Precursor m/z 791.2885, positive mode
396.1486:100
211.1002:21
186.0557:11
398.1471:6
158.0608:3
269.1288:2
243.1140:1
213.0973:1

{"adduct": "[2M+H]+", "neutral_mass": "395.1401", "formula": "C22H22ClN3O2", "fragments": "211.1002 C11H16ClN2+", "name": "3-{2-[4-(2-chlorophenyl)-1,4-diazepan-1-yl]-2-oxoethyl}-1,2-dihydroisoquinolin-1-one", "smiles": "O=C(Cc1cc2ccccc2c(=O)[nH]1)N1CCCN(c2ccccc2Cl)CC1", "instrument": "Bruker timsTOF Pro 2", "collision_energy": "stepped 20/40/60 eV", "ccs": "264.1"}
